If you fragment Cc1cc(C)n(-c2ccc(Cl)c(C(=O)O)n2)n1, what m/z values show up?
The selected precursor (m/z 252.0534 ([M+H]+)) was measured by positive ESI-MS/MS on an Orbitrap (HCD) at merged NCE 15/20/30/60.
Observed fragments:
>30%: 171.0790 / 224.0584 / 252.0531
5-30%: 170.0711 / 206.0479
<5%: 131.0601 / 143.0602 / 144.0679 / 156.0553 / 208.0636
